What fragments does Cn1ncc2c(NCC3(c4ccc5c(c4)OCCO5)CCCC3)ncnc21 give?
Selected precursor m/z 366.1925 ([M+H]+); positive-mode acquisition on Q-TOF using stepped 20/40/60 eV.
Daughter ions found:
77.0390:4 81.0704:4 91.0544:2 105.0336:2 121.0650:5 123.0442:7 131.0491:2 133.0511:6 149.0602:100 150.0757:40 217.1230:4 366.1932:86
